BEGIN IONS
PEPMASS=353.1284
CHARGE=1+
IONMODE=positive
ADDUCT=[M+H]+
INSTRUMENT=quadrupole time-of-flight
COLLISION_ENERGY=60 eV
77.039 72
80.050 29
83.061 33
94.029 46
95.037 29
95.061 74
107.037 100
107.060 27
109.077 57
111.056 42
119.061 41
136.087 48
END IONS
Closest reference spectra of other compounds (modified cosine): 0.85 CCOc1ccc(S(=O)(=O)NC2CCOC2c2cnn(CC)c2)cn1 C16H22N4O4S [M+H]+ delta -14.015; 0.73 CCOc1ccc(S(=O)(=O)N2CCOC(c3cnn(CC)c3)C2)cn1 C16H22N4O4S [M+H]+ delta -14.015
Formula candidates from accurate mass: C15H20N4O4S (+1.7 ppm), C10H21ClN8O2S (+4.1 ppm), C17H21ClN2O4 (+6.1 ppm), C19H12N8 (+7.5 ppm); 89 CHNOPSFCl formulas within 10 ppm
What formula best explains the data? C15H20N4O4S
Putative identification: 6-ethoxy-N-[(2R,3S)-2-(1-methyl-1H-pyrazol-4-yl)oxolan-3-yl]pyridine-3-sulfonamide
Structure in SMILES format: CCOc1ccc(S(=O)(=O)NC2CCOC2c2cnn(C)c2)cn1
